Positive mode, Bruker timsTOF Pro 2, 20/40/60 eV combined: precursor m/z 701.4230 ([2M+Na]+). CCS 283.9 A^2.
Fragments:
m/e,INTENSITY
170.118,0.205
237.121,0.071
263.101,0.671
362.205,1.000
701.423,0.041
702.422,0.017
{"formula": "C17H29N3O4", "precursor_ion": "C34H58N6NaO8+", "fragments": "362.205 C17H29N3NaO4+; 263.101 C11H16N2NaO4+; 170.118 C9H16NO2+", "rdbe": "5", "smiles": "C(C(=O)NC(=O)NC1CCCCC1)N1CCCC(C(=O)OCC)C1"}
